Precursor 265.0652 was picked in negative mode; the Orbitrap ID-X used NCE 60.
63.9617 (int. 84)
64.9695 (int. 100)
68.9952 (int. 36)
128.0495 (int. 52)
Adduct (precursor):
[M-H]-
Neutral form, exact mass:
266.0725
Elemental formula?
C12H14N2O3S
Write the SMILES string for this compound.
COCCNS(=O)(=O)c1cccc2cnccc12
